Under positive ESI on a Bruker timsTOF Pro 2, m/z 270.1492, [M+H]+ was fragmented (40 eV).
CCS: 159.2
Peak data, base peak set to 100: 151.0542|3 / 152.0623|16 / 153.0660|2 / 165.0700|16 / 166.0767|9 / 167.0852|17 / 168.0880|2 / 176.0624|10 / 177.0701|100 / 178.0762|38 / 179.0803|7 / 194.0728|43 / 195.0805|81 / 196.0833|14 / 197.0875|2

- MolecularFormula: C17H19NO2
- Which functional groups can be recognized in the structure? amide, alcohol, benzene ring
- Give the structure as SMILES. c1(Cc2ccccc2)ccccc1C(=O)NCC(C)O
